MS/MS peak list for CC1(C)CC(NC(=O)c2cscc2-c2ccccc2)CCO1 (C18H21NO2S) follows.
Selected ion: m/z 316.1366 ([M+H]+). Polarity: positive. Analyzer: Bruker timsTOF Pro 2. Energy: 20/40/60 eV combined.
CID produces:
MAJOR: m/z 161.006 [C9H5OS+],187.023 [C11H7OS+],204.048 [C11H10NOS+]
MODERATE: m/z 79.054 [C6H7+],81.069 [C6H9+],113.097 [C7H13O+],115.056,133.008,135.028,159.025 [C10H7S+],178.033 [C9H8NOS+],187.016,316.133
MINOR: m/z 117.061,131.076,260.074 [C14H14NO2S+]
